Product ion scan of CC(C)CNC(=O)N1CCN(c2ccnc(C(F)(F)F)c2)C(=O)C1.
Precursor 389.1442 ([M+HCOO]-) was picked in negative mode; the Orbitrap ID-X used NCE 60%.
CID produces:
- s, 30-100%: 44.9977, 155.0818
- m, 5-30%: 41.9980 [CNO-], 154.0740, 161.0323, 187.0479
- w, 0-5%: 160.0371
